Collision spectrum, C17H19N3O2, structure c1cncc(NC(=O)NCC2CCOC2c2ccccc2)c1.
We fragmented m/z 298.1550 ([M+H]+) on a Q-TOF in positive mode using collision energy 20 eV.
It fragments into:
121.040[1.00](C6H5N2O+) 298.155[0.48](C17H20N3O2+) 150.066[0.43](C7H8N3O+) 138.066[0.10](C6H8N3O+) 143.086[0.07](C11H11+) 95.061[0.04](C5H7N2+)
